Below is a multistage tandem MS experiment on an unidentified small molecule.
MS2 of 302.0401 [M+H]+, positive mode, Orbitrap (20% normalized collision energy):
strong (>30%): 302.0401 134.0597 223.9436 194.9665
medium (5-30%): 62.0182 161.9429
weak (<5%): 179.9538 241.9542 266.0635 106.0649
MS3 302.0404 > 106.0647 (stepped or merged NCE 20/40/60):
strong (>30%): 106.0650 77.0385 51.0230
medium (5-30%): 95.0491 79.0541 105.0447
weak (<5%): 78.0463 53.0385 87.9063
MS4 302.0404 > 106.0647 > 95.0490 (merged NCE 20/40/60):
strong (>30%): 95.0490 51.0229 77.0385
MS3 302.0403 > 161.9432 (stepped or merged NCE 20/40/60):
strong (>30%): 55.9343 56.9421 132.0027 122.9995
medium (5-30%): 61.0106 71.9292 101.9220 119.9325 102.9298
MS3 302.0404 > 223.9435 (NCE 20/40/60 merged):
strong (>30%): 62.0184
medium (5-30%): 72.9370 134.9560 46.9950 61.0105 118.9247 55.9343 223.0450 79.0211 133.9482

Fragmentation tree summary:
C16H13ClNOS+ -(C9H5ClOS)-> C7H8N+
formula: C16H12ClNOS
smiles: CN(C(=O)c1sc2ccccc2c1Cl)c1ccccc1
